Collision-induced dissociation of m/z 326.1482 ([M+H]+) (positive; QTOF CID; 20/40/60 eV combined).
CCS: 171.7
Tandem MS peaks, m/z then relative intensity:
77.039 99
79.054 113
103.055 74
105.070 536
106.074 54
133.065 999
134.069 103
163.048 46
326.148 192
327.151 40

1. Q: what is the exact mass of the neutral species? 325.1402
2. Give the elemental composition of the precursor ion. C16H19F3N3O+
3. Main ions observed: 163.048 C6H6F3N2+; 133.065 C9H9O+; 105.070 C8H9+; 103.055 C8H7+; 77.039 C6H5+
4. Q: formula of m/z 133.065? C9H9O+
5. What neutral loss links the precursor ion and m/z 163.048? C10H13NO
6. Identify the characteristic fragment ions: 77.039 = phenyl
7. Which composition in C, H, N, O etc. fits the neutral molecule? C16H18F3N3O
8. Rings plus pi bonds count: 8
9. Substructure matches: amide, benzene ring, imidazole, trifluoromethyl
10. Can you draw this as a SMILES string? Cc1cccc(C(=O)N(C)Cc2nccn2CC(F)(F)F)c1C
11. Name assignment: N,2,3-trimethyl-N-{[1-(2,2,2-trifluoroethyl)-1H-imidazol-2-yl]methyl}benzamide
